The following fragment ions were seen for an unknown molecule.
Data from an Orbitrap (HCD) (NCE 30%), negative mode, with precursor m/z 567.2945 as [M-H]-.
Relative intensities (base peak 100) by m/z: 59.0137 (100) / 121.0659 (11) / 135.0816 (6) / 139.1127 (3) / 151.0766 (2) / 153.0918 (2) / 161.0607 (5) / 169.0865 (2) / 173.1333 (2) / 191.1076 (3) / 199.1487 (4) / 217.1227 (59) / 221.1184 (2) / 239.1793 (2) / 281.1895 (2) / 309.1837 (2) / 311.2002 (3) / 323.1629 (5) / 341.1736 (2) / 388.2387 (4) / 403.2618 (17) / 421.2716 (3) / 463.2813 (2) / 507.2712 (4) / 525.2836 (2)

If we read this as [M-H]-, the neutral should be 567.2945 + 1.0073 = 568.3018 Da.
160 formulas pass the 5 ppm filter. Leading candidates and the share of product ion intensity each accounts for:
C26H41FN6O7 -0.5 ppm, 100%
C34H45FO4S -0.8 ppm, 100%
C33H44O8 -3.2 ppm, 100%
Rather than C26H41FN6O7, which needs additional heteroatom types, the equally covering C33H44O8 is selected (-3.2 ppm, RDBE 12).
Fragment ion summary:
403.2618 C28H35O2-, loss of C5H8O6
323.1629 C21H23O3-, loss of C12H20O5
217.1227 C14H17O2-, loss of C19H26O6
161.0607 C10H9O2-, loss of C23H34O6
135.0816 C9H11O-, loss of C24H32O7
121.0659 C8H9O-, loss of C25H34O7
59.0137 C2H3O2-, loss of C31H40O6; acetate or sugar cross-ring ion
From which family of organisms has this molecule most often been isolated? Trichocomaceae
Thus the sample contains helvolic acid (C33H44O8), drawn as CC(=O)OC1CC2(C)C(CCC3C4(C)C=CC(=O)C(C)C4C(OC(C)=O)C(=O)C32C)C1=C(CCC=C(C)C)C(=O)O.
